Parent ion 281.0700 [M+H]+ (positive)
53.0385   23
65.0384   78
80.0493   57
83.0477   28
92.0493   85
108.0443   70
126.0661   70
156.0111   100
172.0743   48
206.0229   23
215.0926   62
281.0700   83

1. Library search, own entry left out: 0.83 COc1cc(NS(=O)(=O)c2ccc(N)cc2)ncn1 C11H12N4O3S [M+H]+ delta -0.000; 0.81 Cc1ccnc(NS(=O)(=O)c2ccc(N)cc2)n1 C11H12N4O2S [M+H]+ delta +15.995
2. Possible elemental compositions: C11H12N4O3S (-1.0 ppm), C8H16ClF3N2OS (+1.2 ppm), C8H10F2N4O5 (+2.8 ppm), C6H15F2N2O6P (-3.1 ppm), C11H10ClFN6 (-4.4 ppm); 22 CHNOPSFCl formulas within 5 ppm
3. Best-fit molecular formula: C11H12N4O3S
4. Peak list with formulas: 156.0111 C6H6NO2S+, 126.0661 C5H8N3O+, 92.0493 C6H6N+
5. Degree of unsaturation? 8
6. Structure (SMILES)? COc1cnc(NS(=O)(=O)c2ccc(N)cc2)nc1
7. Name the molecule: sulfameter
8. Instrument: Orbitrap ID-X, MSn scans merged into one pseudo-MS2
9. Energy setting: stepped or merged NCE 20/30/40/60
